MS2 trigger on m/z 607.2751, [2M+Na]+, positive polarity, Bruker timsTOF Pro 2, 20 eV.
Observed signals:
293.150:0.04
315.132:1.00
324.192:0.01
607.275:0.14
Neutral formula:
C15H20N2O4
Precursor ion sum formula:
C30H40N4NaO8+
